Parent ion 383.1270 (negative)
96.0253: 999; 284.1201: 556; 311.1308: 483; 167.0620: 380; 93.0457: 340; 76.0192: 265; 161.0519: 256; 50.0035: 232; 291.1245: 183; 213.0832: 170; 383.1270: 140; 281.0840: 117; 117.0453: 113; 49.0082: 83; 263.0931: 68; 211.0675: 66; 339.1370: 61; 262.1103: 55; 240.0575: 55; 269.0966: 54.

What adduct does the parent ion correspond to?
[M-H]-
Neutral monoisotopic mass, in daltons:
384.1346
Give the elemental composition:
C18H17FN6O3
Ring/double-bond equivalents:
13
Does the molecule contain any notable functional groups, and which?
carboxylic acid; amide; pyridine; aryl fluoride
Write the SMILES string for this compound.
CCN(CCc1cn(-c2cncc(C(=O)O)c2)nn1)C(=O)c1cncc(F)c1
Which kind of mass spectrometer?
Orbitrap ID-X, MSn scans merged into one pseudo-MS2
Which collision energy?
stepped or merged NCE 20/30/40/60
